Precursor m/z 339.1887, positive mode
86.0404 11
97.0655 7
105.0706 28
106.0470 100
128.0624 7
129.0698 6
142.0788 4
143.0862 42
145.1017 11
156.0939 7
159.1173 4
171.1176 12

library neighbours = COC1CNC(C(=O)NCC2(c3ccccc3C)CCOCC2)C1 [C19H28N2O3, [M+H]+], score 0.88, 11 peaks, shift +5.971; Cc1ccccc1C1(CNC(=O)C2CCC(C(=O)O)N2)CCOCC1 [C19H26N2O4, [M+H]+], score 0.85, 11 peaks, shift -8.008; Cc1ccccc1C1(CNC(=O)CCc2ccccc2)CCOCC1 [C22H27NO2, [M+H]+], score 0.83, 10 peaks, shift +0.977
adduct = [M+H]+
formula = C18H24F2N2O2
precursor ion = C18H25F2N2O2+
fragments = 159.1173 C12H15+; 156.0939 C12H12+; 145.1017 C11H13+; 129.0698 C10H9+; 128.0624 C10H8+; 106.0470 C4H6F2N+; 97.0655 C6H9O+; 86.0404 C4H5FN+
smiles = Cc1ccccc1C1(CNC(=O)C2CC(F)(F)CN2)CCOCC1
instrument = Bruker timsTOF Pro 2
collision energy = 40 eV
ccs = 178.8
